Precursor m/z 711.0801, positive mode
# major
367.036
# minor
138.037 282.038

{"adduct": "[2M+Na]+", "formula": "C14H14F2N2O2S2", "fragments": "367.036 C14H14F2N2NaO2S2+", "smiles": "O=S(=O)(Cc1c(F)cccc1F)NC(c1nccs1)C1CC1", "name": "N-[cyclopropyl(1,3-thiazol-2-yl)methyl]-1-(2,6-difluorophenyl)methanesulfonamide", "instrument": "Bruker timsTOF Pro 2", "collision_energy": "20/40/60 eV combined", "ccs": "239.1"}
